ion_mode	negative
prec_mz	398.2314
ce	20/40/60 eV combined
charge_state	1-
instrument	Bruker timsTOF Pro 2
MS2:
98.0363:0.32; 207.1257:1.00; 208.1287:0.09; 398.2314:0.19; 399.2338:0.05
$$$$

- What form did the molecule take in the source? [M-H]-
- Which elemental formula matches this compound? C20H29N7O2
- Proposed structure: CN(C)c1ccc(CCNC(=O)N2CCC(C3CC3)C2c2n[nH]c(=O)n2C)cn1
